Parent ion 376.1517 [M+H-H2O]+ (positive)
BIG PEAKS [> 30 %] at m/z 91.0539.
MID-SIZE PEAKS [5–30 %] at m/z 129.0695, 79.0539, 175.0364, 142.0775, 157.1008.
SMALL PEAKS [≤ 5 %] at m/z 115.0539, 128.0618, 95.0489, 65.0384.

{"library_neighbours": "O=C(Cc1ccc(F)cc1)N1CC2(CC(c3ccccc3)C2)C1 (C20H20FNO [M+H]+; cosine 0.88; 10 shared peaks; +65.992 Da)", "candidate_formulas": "C21H22F3NO3 (-0.5 ppm), C10H28ClN7O5S (-2.9 ppm), C16H25F2N3O4S (+4.1 ppm), C13H30Cl2FN5OS (+4.5 ppm), C19H22ClF2N5 (+4.6 ppm); 56 CHNOPSFCl formulas within 5 ppm", "formula": "C21H22F3NO3", "smiles": "C1(NC(=O)Cc2ccc(OC(F)(F)F)cc2)CCC(O)(c2ccccc2)CC1", "instrument": "Orbitrap ID-X", "collision_energy": "NCE 60"}
